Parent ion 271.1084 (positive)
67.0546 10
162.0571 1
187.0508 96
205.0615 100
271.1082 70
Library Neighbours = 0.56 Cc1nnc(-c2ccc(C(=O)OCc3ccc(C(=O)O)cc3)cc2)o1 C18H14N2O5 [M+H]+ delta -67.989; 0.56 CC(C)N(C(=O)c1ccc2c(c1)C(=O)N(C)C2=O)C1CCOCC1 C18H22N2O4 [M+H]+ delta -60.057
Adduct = [M+H-CH3OH]+
Neutral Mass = 302.1267
Formula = C16H18N2O4
Fragments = 205.0615 C10H9N2O3+; 187.0508 C10H7N2O2+; 67.0546 C5H7+
Groups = ester, methoxy, benzene ring
Name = 2-methoxycyclopentyl 3-(5-methyl-1,3,4-oxadiazol-2-yl)benzoate
Smiles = COC1CCCC1OC(=O)c1cccc(-c2nnc(C)o2)c1
Instrument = Bruker timsTOF Pro 2
Collision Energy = 20 eV
Ccs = 163.9
